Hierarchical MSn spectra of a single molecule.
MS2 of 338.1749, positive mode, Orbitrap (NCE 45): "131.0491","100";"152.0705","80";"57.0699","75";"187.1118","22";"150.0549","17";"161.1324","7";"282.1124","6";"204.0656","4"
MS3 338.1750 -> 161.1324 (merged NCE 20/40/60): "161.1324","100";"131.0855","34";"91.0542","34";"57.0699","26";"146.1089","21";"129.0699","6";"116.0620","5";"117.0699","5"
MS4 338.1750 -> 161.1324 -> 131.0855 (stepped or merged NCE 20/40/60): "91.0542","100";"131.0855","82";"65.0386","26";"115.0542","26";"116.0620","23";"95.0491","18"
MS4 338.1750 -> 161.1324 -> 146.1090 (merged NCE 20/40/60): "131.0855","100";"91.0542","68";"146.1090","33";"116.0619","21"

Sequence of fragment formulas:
C21H24NO3+ -(C9H7NO3)-> C12H17+ -(C2H6)-> C10H11+
C21H24NO3+ -(C9H7NO3)-> C12H17+ -(CH3)-> C11H14+
adduct	[M+H]+
formula	C21H23NO3
name	3-(4-tert-butylphenyl)-N-(2,3-dihydro-1,4-benzodioxin-6-yl)prop-2-enamide
smiles	C(=O)(C=Cc1ccc(C(C)(C)C)cc1)Nc1ccc2c(c1)OCCO2
